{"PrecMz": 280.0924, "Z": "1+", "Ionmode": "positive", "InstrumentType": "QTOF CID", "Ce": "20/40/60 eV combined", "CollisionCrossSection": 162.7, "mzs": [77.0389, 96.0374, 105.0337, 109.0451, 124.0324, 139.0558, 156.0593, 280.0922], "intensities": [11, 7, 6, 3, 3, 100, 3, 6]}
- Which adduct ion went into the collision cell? [M+H]+
- Neutral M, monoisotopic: 279.0842
- Which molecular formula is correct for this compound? C13H14FN3OS
- Annotation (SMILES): COc1ccc(CSc2nc(C)cc(N)n2)cc1F
